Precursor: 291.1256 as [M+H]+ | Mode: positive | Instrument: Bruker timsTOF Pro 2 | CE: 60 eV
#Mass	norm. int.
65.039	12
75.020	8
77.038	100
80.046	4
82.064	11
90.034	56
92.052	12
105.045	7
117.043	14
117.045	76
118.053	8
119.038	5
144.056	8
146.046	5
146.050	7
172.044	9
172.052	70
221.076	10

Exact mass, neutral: 290.1179. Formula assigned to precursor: C14H16FN4O2+. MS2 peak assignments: 90.034 C3H5FNO+, 82.064 C5H8N+, 77.038 C6H5+. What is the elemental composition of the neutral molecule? C14H15FN4O2. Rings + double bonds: 9. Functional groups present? amide; alcohol; benzene ring; pyrrolidine. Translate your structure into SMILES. O=C(c1ncn(-c2ccccc2)n1)N1CC(F)CC1CO.
